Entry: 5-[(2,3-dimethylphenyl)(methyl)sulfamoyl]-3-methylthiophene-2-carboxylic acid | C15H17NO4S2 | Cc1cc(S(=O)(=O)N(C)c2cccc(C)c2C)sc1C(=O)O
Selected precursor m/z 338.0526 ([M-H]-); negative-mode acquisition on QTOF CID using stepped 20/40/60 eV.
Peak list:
n  m/z  INTENSITY
1  294.0624  100
2  159.9660  11
3  80.9798  8
4  134.0974  5
5  96.0031  2
6  97.0118  2
CCS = 250.6
